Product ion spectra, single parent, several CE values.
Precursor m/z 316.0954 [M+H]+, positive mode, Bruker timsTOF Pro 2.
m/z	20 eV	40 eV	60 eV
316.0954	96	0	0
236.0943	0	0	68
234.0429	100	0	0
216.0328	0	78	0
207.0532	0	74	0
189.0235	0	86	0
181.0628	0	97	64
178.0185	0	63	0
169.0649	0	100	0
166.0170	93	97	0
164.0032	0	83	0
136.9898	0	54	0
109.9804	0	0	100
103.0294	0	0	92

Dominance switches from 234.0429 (C11H9ClN3O+) to 109.9804 (C5HClN+) across the collision energy range.
1. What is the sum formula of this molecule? C15H14ClN5O
2. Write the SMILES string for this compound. N#Cc1cnc(N2CCC(c3nc(C4CC4)no3)C2)c(Cl)c1
